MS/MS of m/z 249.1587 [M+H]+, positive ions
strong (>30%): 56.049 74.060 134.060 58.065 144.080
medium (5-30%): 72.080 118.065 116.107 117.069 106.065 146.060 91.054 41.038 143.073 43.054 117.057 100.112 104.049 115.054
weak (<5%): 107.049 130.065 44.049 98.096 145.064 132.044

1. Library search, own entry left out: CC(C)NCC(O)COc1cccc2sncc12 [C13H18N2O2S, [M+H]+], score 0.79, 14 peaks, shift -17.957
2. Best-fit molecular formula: C14H20N2O2
3. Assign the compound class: Indoles and derivatives / Indoles
4. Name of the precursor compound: pindolol
5. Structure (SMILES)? CC(C)NCC(O)COc1cccc2[nH]ccc12
6. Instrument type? Orbitrap ID-X
7. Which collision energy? NCE 60%
